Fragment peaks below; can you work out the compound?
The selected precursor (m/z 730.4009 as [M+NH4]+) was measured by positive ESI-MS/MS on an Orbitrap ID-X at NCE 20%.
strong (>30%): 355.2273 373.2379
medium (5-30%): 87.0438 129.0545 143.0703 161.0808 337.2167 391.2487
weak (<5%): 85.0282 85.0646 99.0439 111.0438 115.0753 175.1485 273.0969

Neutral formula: C36H56O14
What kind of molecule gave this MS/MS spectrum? Steroid lactones
Substance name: Acobioside a
Output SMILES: COC1C(O)C(OC2CC(O)C3(C)C(CCC4C3CCC3(C)C(C5=CC(=O)OC5)CCC43O)C2)OC(C)C1OC1OC(CO)C(O)C(O)C1O
